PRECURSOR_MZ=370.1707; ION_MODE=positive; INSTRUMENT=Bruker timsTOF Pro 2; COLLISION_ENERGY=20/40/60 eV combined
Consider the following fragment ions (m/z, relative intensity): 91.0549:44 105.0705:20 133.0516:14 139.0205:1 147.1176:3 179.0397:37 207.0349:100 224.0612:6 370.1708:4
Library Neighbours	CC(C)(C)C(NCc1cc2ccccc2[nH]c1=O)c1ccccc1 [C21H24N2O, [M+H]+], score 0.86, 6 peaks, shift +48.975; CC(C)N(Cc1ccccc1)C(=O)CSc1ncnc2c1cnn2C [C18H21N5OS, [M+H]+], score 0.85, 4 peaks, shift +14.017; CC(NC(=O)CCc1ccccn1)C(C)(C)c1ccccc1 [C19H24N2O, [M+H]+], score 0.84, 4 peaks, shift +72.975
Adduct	[M+H]+
Neutral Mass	369.1623
Candidate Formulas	C19H23N5OS (+3.0 ppm), C18H27NO5S (+6.6 ppm), C13H28ClN5O3S (+8.9 ppm), C11H22F3N9S (-10.0 ppm); 65 CHNOPSFCl formulas within 10 ppm
Formula	C19H23N5OS
Fragments	207.0349 C8H7N4OS+, 179.0397 C7H7N4S+, 133.0516 C6H5N4+, 105.0705 C8H9+, 91.0549 C7H7+
Diagnostic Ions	91.0549 = benzyl/tropylium
Smiles	CC(C)CC(NC(=O)CSc1ncnc2c1cnn2C)c1ccccc1
